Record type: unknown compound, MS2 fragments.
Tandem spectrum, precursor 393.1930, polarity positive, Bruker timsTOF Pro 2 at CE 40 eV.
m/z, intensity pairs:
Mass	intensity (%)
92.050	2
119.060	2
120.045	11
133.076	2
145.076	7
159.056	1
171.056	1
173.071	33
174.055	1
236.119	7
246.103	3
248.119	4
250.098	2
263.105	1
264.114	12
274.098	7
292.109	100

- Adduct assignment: [M+H]+
- Label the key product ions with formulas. 292.109 C17H14N3O2+, 264.114 C16H14N3O+, 173.071 C10H9N2O+
- Proposed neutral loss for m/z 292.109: C5H11NO
- Give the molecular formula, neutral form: C22H24N4O3
- Ring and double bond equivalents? 13
- Which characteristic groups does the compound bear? amide; aniline nitrogen; benzene ring; pyridine; pyrimidine
- Write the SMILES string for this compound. Cc1ccc2nc(CNc3ccccc3C(=O)NCC3CCCO3)cc(=O)n2c1
